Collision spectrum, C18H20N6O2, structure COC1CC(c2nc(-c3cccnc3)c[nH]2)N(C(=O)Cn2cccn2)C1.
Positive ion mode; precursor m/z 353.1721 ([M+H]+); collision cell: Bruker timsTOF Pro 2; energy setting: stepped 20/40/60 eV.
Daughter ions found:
[81.046,90]
[119.061,41]
[146.072,48]
[164.082,22]
[169.077,46]
[172.088,105]
[182.094,44]
[184.088,21]
[195.080,25]
[196.088,999]
[285.136,40]
[321.147,60]
[353.173,496]
CCS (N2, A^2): 179.3
